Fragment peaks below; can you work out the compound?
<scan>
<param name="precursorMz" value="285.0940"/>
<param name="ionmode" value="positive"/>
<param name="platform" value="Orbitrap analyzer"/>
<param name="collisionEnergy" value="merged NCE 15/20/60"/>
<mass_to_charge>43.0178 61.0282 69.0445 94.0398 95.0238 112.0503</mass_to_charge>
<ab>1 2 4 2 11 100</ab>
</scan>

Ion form [M+H]+; neutral M computed as 285.0940 - 1.0073 = 284.0867.
Neutral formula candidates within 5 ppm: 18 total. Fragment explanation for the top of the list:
C7H14F2N6O2S +0.1 ppm, 100%
C9H12N6O5 -0.7 ppm, 100%
C8H18FN4O2PS -1.7 ppm, 100%
C10H13FN6OS +4.1 ppm, 98%
Equal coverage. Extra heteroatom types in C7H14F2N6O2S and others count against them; C9H12N6O5 stands (-0.7 ppm, RDBE 7).
Formulas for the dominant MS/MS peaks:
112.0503 C4H6N3O+, loss of C5H7N3O4
95.0238 C4H3N2O+, loss of C5H10N4O4
69.0445 C3H5N2+, loss of C6H8N4O5
Fragments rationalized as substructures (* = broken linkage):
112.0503 *n1ccc(N)nc1=O
95.0238 *c1ccn(*)c(=O)n1
Molecule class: Carbohydrates and carbohydrate conjugates
Identified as 4'-Azidocytidine (C9H12N6O5); SMILES: [N-]=[N+]=NC1(CO)OC(n2ccc(N)nc2=O)C(O)C1O
